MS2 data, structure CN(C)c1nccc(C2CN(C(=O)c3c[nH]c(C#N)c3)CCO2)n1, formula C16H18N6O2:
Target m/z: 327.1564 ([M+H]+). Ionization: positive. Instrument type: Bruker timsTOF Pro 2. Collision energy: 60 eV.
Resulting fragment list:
LARGE [> 30 %]: 119.0245 [C6H3N2O+]. MEDIUM [5–30 %]: 91.0298 [C5H3N2+], 97.0767, 122.0717 [C6H8N3+], 124.0874 [C6H10N3+], 138.1031 [C7H12N3+], 166.0980 [C8H12N3O+]. SMALL [≤ 5 %]: 136.0877 [C7H10N3+].
CCS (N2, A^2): 184.7
